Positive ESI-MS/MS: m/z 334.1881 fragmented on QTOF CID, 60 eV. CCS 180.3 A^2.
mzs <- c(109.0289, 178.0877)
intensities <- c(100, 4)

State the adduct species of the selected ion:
[M+H]+
What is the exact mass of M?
333.1801
Best-fit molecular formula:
C16H23N5O3
Translate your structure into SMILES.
Cc1occc1C(=O)NC1CCN(Cc2nc(N(C)C)no2)CC1
